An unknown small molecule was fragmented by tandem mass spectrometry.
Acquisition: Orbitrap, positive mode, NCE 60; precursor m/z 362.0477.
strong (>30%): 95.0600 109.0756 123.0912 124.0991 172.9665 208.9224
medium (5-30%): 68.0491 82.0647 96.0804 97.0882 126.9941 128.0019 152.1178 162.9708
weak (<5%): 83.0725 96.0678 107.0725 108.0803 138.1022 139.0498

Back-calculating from [M+H]+, 362.0477 - 1.0073 yields a neutral mass of 361.0404 Da.
Even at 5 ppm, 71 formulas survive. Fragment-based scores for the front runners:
C10H15ClF2N3O5P -0.5 ppm, 92%
C11H13FN5O4PS -1.6 ppm, 92%
C12H13ClFN5O3S -2.1 ppm, 92%
C14H14Cl2FN3O3 +2.2 ppm, 92%
C14H17Cl2N3O2S -4.0 ppm, 92%
No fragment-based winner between C14H17Cl2N3O2S and C14H14Cl2FN3O3; C14H17Cl2N3O2S is assigned (-4.0 ppm, RDBE 7).
With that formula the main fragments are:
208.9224 C6H3Cl2O2S+, loss of C8H15N3
152.1178 C8H14N3+, loss of C6H4Cl2O2S
124.0991 C7H12N2+, loss of C7H6Cl2NO2S
123.0912 C7H11N2+, loss of C7H7Cl2NO2S
109.0756 C6H9N2+, loss of C8H9Cl2NO2S
108.0803 C7H10N+, loss of C7H8Cl2N2O2S
95.0600 C5H7N2+, loss of C9H11Cl2NO2S
In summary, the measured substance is CCn1ncc(CN(C)S(=O)(=O)c2cc(Cl)ccc2Cl)c1C, of composition C14H17Cl2N3O2S.
